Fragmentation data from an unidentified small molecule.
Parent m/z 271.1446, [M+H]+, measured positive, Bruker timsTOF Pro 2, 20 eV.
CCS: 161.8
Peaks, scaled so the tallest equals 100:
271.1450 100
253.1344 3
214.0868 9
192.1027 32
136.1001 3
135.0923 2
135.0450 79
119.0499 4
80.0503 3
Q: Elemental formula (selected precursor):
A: C16H19N2O2+
Q: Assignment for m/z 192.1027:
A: C11H14NO2+
Q: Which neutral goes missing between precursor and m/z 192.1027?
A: C5H5N
Q: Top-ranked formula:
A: C16H18N2O2
Q: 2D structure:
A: CCN(Cc1ccncc1)Cc1cccc(C(=O)O)c1
